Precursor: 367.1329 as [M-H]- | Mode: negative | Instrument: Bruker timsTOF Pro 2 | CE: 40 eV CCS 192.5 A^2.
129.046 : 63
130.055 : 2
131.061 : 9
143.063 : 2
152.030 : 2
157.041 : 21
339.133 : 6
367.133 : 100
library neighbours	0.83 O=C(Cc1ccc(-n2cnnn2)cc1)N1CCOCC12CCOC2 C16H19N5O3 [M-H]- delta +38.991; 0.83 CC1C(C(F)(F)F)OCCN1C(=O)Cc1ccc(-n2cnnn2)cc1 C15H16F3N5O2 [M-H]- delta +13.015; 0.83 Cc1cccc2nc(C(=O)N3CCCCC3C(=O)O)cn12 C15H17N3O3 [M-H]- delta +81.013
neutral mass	368.1404
formula	C20H21ClN4O
groups	amide; aniline nitrogen; benzene ring; pyridine; aryl chloride
smiles	O=C(Cc1c[nH]c2ncccc12)N1CCCN(c2ccccc2Cl)CC1
name	1-[4-(2-chlorophenyl)-1,4-diazepan-1-yl]-2-{1H-pyrrolo[2,3-b]pyridin-3-yl}ethan-1-one
